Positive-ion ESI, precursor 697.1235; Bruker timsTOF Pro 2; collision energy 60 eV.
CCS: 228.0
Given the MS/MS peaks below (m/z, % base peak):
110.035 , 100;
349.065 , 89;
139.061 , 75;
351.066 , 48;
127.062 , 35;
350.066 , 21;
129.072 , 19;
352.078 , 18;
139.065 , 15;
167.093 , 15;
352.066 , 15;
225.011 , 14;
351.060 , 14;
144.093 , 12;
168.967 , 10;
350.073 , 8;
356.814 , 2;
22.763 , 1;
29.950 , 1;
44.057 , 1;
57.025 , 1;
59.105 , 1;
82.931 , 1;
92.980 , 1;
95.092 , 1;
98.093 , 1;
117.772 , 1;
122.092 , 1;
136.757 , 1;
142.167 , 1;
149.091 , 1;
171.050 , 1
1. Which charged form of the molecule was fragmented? [2M+H]+
2. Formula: C15H17BrN4O
3. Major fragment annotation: 129.072 C10H9+; 127.062 C4H7N4O+; 110.035 C4H4N3O+
4. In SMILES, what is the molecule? Cn1cnc(C(=O)N2CCCC2Cc2ccc(Br)cc2)n1
